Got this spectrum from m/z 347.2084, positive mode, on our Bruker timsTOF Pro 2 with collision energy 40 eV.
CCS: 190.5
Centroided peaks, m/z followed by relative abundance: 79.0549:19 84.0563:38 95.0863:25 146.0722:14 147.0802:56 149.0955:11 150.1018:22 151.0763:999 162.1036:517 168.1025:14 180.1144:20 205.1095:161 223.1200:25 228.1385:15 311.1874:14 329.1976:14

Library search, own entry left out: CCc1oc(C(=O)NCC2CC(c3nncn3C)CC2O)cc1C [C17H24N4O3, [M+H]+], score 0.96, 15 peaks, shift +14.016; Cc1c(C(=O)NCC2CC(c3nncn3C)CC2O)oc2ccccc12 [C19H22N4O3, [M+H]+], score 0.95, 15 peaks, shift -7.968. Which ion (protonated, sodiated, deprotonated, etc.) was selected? [M+H]+. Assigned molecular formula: C18H26N4O3. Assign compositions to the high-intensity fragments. 205.1095 C10H13N4O+, 162.1036 C9H12N3+, 151.0763 C9H11O2+, 84.0563 C3H6N3+. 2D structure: CCc1cc(C(=O)NCC2CC(c3nncn3C)CC2O)oc1CC.
